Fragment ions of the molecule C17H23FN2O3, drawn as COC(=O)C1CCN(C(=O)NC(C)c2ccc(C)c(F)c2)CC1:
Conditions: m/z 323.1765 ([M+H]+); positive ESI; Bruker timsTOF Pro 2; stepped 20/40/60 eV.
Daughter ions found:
strong (>30%): 144.1026 [C7H14NO2+] 137.0766 [C9H10F+] 112.0761 [C6H10NO+]
medium (5-30%): 115.0545 [C9H7+] 170.0819 [C8H12NO3+] 84.0810 [C5H10N+] 117.0702 [C9H9+] 142.0867 [C7H12NO2+] 91.0546 [C7H7+] 187.1086 [C8H15N2O3+] 323.1776 [C17H24FN2O3+]
weak (<5%): 94.0653 [C6H8N+]
